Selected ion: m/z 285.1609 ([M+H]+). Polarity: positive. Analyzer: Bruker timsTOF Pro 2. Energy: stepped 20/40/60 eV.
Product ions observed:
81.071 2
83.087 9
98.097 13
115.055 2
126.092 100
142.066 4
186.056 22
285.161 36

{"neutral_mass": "284.1525", "precursor_ion": "C17H21N2O2+", "formula": "C17H20N2O2", "rdbe": "9", "smiles": "C1CCCCCN1C(=O)Oc1cccc2ccc(C)nc12"}
